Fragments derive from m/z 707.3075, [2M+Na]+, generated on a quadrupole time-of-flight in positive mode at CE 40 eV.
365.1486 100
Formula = C19H22N2O4
